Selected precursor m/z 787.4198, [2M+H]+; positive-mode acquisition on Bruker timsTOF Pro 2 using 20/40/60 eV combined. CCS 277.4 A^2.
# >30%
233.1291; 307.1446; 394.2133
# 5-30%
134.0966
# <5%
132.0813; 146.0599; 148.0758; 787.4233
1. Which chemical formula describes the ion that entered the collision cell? C46H55N6O6+
2. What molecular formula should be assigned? C23H27N3O3
3. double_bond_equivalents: 12
4. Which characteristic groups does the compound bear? amide, aniline nitrogen, benzene ring, morpholine
5. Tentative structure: Cc1ccc(C(=O)N2CCOCC2)cc1NCC(=O)N1CCCc2ccccc21
